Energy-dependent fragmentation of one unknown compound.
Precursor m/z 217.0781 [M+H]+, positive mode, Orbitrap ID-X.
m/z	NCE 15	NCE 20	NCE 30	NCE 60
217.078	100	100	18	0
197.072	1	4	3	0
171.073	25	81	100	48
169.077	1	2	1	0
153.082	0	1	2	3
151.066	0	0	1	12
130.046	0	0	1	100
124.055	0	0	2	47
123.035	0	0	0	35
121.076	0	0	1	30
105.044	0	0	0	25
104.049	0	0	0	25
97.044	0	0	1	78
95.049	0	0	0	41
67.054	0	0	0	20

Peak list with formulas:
171.073 C8H9F2N2+, 151.066 C8H8FN2+, 124.055 C7H7FN+, 123.035 C6H4FN2+, 121.076 C7H9N2+, 105.044 C6H5N2+, 104.049 C7H6N+
Provide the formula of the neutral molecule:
C9H10F2N2O2
Give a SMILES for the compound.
O=C(O)Cn1nc(C(F)F)c2c1CCC2
